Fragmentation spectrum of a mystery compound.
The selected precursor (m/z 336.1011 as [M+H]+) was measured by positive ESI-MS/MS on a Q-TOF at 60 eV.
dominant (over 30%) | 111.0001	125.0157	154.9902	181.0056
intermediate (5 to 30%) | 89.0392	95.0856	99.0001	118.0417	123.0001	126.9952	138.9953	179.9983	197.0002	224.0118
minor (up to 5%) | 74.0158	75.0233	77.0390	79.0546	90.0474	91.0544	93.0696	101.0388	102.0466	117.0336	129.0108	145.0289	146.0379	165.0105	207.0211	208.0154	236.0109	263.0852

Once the [M+H]+ adduct is accounted for, M = 336.1011 - 1.0073 = 335.0938 Da.
76 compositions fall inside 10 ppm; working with C17H18ClNO4 (+4.1 ppm; RDBE 9).
Proposed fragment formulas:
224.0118 C10H7ClNO3+, loss of C7H12O
181.0056 C9H6ClO2+, loss of C8H13NO2
179.9983 C9H5ClO2+, loss of C8H14NO2
125.0157 C7H6Cl+, loss of C10H13NO4; chlorobenzyl
95.0856 C7H11+, loss of C10H8ClNO4
Portions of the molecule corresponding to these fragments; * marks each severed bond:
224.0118 *NC(=O)c1cc(=O)c2cc(Cl)ccc2o1
181.0056 *c1cc(=O)c2cc(Cl)ccc2o1
179.9983 *c1cc(=O)c2cc(Cl)ccc2o1
95.0856 *CC1(*)CCCCC1
Best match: O=C(NCC1(O)CCCCC1)c1cc(=O)c2cc(Cl)ccc2o1 [C17H18ClNO4]
